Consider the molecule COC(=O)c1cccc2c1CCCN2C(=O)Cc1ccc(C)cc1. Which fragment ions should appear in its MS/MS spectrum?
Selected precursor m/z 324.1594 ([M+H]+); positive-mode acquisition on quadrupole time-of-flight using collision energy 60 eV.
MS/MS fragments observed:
TALL, over 30%: 105.0709 [C8H9+]	132.0819 [C9H10N+]. MEDIUM, 5 to 30%: 77.0391 [C6H5+]	79.0546 [C6H7+]	91.0551 [C7H7+]	103.0551 [C8H7+]	104.0502 [C7H6N+]	117.0583 [C8H7N+]	120.0819 [C8H10N+]	132.0454 [C8H6NO+]	160.0771 [C10H10NO+]	164.0715 [C9H10NO2+].
CCS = 180.4
